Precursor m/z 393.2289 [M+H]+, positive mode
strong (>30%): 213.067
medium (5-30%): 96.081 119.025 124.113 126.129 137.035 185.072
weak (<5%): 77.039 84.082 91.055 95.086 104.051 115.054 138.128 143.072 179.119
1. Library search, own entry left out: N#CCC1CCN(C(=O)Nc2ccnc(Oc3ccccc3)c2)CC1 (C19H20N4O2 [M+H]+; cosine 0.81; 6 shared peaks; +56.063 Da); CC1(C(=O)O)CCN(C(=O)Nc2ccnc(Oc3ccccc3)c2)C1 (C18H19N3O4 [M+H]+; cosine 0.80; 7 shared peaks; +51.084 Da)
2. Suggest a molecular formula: C23H28N4O2
3. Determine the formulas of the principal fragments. 213.067 C12H9N2O2+, 185.072 C11H9N2O+, 137.035 C6H5N2O2+, 126.129 C8H16N+, 119.025 C6H3N2O+
4. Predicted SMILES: O=C(Nc1ccnc(Oc2ccccc2)c1)N1CCC2C(CCCN2C2CC2)C1
5. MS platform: Bruker timsTOF Pro 2
6. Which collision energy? 60 eV
7. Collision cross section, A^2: 204.2
